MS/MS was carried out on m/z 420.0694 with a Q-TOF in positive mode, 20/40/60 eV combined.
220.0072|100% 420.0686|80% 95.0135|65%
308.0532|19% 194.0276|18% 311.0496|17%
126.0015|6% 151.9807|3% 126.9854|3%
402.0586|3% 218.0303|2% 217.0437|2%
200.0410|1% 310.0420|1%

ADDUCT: [M+H]+
FORMULA: C18H17N3O5S2
PRECURSOR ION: C18H18N3O5S2+
SMILES: CN(C)S(=O)(=O)c1cccc(NC(=O)c2ccc(NC(=O)c3ccco3)s2)c1
